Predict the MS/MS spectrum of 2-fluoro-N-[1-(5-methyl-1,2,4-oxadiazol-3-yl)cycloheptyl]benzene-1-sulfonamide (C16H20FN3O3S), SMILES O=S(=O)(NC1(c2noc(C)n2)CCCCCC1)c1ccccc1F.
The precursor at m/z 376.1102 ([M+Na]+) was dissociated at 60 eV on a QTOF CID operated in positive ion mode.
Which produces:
67.055 10 C5H7+
75.023 6 C6H3+
84.081 3
93.072 7
95.030 100 C6H4F+
95.084 5
95.087 4 C7H11+
105.035 4
111.023 4
121.076 5 C7H9N2+
123.035 5
123.038 4
149.026 4
158.989 13
158.993 18
179.119 4
CCS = 183.8
